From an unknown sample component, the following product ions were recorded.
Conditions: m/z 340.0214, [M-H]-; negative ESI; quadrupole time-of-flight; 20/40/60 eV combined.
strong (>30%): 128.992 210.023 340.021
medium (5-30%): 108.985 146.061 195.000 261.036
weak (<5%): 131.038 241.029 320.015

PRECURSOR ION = C15H12ClFNO3S-
FRAGMENTS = 210.023 C9H8NO3S-, 131.038 C8H5NO-, 128.992 C6H3ClF-, 108.985 C6H2Cl-
FORMULA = C15H13ClFNO3S
GROUPS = amide, benzene ring, aryl fluoride, aryl chloride
SMILES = CS(=O)(=O)Cc1cccc(NC(=O)c2ccc(Cl)cc2F)c1
